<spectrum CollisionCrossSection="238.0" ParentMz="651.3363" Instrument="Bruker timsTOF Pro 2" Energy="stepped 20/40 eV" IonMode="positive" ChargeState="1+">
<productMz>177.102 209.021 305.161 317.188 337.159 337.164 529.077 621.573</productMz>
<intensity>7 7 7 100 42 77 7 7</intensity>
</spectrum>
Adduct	[2M+Na]+
Formula	C17H22N4O2
Smiles	Cc1cc(CCNC(=O)N2CC(C)(C)C2c2ccncc2)on1
